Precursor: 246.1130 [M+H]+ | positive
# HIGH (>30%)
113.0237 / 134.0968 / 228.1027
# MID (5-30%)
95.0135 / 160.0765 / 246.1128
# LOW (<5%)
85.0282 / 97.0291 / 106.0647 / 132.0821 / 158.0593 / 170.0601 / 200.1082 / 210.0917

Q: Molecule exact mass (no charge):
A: 245.1052
Q: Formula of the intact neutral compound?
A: C14H15NO3
Q: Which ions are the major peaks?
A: 228.1027 C14H14NO2+; 160.0765 C10H10NO+; 134.0968 C9H12N+; 113.0237 C5H5O3+; 95.0135 C5H3O2+
Q: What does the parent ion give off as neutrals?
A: H2O (water) to 228.1027
Q: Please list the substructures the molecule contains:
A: carboxylic acid, amide, benzene ring
Q: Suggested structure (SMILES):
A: CC1CN(C(=O)C2(C(=O)O)CC2)c2ccccc21
Q: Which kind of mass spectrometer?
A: Bruker timsTOF Pro 2
Q: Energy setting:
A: 20 eV
Q: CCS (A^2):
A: 152.4
